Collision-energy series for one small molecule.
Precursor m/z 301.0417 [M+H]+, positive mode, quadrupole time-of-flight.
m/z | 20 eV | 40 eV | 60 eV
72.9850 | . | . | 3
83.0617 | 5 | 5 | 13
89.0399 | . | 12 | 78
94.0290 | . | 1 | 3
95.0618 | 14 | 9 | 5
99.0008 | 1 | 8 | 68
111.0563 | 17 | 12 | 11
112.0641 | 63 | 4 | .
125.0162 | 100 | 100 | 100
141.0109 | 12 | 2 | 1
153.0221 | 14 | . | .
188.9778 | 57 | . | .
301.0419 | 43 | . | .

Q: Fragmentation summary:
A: 188.9778 C7H6ClO2S+; 112.0641 C5H8N2O+; 111.0563 C5H7N2O+; 95.0618 C5H7N2+; 89.0399 C7H5+; 83.0617 C4H7N2+
Q: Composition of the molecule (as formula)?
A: C12H13ClN2O3S
Q: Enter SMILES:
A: Cc1cccc(Cl)c1S(=O)(=O)NCCc1cnoc1
Q: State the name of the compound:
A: 2-chloro-6-methyl-N-[2-(1,2-oxazol-4-yl)ethyl]benzene-1-sulfonamide
